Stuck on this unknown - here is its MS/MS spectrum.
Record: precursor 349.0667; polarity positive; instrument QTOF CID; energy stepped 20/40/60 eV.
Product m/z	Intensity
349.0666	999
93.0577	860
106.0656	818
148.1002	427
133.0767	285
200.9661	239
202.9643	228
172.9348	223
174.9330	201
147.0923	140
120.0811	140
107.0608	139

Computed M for [M+H]+: 349.0667 - 1.0073 = 348.0594
Allowing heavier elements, C15H17BrN4O fits at +2.4 ppm (RDBE 9).
Fragment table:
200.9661 C6H6BrN2O+, loss of C9H12N2
172.9348 C4H2BrN2O+, loss of C11H16N2
148.1002 C9H12N2+, loss of C6H6BrN2O
133.0767 C8H9N2+, loss of C7H9BrN2O
93.0577 C6H7N+, loss of C9H11BrN3O
Observed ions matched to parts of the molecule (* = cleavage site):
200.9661 *C(=O)c1nn(CC)cc1Br
172.9348 *C(=O)c1nn(*)cc1Br
148.1002 *N(Cc1ccncc1)C1CC1
93.0577 *Cc1ccncc1
Output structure CCn1cc(Br)c(C(=O)N(Cc2ccncc2)C2CC2)n1, formula C15H17BrN4O.
